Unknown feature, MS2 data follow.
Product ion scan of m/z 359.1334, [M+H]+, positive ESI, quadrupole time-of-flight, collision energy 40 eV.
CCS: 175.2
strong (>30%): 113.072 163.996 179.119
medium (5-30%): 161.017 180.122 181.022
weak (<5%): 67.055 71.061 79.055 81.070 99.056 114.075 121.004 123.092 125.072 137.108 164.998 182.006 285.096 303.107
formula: C15H17F3N4O3
name: N-[(1S,3R)-3-[(5-ethyl-1,3,4-oxadiazol-2-yl)methyl]cyclopentyl]-5-(trifluoromethyl)-1,3-oxazole-4-carboxamide
smiles: CCc1nnc(CC2CCC(NC(=O)c3ncoc3C(F)(F)F)C2)o1
